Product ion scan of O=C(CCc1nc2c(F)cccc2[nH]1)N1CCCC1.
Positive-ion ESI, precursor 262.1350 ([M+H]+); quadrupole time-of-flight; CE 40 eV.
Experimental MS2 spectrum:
Tall [>30%]: 149.0514 163.0672 191.0620 | Medium [5-30%]: 72.0809 | Short [<5%]: 110.0404 126.0913 137.0513 143.0610
Ion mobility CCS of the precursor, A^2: 160.0
